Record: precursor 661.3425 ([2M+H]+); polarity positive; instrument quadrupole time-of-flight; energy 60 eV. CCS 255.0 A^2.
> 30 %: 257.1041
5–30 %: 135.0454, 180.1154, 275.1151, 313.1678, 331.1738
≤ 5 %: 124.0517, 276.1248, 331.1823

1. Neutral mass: 330.1692
2. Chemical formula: C17H22N4O3
3. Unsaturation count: 9
4. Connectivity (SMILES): CCC(C)n1ncc(NC(=O)NCc2cccc(C(=O)O)c2)c1C
